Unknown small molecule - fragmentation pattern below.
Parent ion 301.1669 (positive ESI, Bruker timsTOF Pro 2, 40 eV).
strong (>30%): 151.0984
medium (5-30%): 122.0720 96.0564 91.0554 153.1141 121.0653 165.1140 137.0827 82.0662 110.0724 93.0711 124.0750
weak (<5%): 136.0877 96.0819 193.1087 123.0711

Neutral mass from [M+H]+: 301.1669 - 1.0073 = 300.1596 Da.
Taking C16H20N4O2 from the 24 candidates at 10 ppm (+3.3 ppm error, RDBE 9).
Taking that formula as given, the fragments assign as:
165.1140 C8H13N4+, loss of C8H8O2
153.1141 C7H13N4+, loss of C9H8O2
151.0984 C7H11N4+, loss of C9H10O2
122.0720 C6H8N3+, loss of C10H13NO2
121.0653 C8H9O+, loss of C8H12N4O
96.0564 C4H6N3+, loss of C12H15NO2
91.0554 C7H7+, loss of C9H14N4O2
The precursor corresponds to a C16H20N4O2 species with structure Cc1ccc(OCC(=O)N2CCC(c3nnc[nH]3)CC2)cc1.
